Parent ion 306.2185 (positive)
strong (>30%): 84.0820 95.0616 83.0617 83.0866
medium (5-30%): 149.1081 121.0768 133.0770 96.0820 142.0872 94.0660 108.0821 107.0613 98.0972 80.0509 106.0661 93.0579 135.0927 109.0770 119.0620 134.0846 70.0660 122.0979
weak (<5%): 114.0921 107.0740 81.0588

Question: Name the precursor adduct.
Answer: [M+H]+
Question: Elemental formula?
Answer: C17H27N3O2
Question: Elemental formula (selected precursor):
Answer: C17H28N3O2+
Question: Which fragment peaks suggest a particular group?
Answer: 84.0820 = tetrahydropyridinium (piperidine type)
Question: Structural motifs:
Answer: amide; piperidine; pyrazole
Question: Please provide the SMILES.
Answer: Cn1nccc1C1CCCCN1C(=O)COC1CCCCC1
Question: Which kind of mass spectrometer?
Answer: Bruker timsTOF Pro 2
Question: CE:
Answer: 60 eV
Question: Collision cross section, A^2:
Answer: 178.9
